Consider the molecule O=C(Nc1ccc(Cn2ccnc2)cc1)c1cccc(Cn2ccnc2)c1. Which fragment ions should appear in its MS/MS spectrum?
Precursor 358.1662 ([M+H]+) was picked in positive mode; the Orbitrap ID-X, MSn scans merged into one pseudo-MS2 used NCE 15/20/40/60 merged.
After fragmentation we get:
89.038 / 9
90.046 / 11
103.054 / 4
104.049 / 3
116.049 / 2
117.033 / 3
118.041 / 15
130.065 / 6
132.044 / 9
144.044 / 4
157.076 / 5
165.070 / 3
167.086 / 3
185.071 / 17
193.089 / 5
194.096 / 13
203.081 / 16
222.091 / 33
290.129 / 100
358.166 / 6
